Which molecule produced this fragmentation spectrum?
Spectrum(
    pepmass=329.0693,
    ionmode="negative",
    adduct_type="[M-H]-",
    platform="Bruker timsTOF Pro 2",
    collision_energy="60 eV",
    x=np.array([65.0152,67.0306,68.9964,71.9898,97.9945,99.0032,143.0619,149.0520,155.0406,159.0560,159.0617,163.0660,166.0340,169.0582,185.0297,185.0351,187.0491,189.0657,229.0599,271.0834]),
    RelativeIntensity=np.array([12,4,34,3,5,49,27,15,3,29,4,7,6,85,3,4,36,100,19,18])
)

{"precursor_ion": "C13H12F3N4OS-", "fragments": "189.0657 C8H8F3N2-, 187.0491 C8H6F3N2-, 169.0582 C8H7F2N2-, 159.0560 C9H7N2O-, 68.9964 CF3-", "formula": "C13H13F3N4OS", "rdbe": "8", "smiles": "O=C(Cn1nc(C(F)(F)F)c2c1CCCC2)Nc1nccs1"}
